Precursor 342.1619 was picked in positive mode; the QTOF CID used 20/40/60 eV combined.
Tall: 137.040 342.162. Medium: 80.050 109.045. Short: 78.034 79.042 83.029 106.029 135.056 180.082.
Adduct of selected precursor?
[M+H]+
Which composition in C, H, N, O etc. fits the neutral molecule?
C19H20FN3O2
2D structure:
Cc1ccc(F)c(C(=O)N2CCCN(C(=O)c3ccncc3)CC2)c1
